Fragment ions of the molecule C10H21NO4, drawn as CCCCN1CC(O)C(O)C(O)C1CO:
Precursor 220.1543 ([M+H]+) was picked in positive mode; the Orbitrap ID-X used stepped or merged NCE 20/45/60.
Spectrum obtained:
strong (>30%): 220.1543 [C10H22NO4+]
medium (5-30%): 44.0493 [C2H6N+] 57.0696 [C4H9+] 86.0961 [C5H12N+] 158.1173 [C8H16NO2+] 202.1437 [C10H20NO3+]
weak (<5%): 58.0649 [C3H8N+] 60.0441 [C2H6NO+] 68.0491 [C4H6N+] 69.0332 [C4H5O+] 80.0491 [C5H6N+] 82.0648 [C5H8N+] 110.0597 [C6H8NO+] 116.1067 [C6H14NO+] 142.1225 [C8H16NO+] 184.1331 [C10H18NO2+]
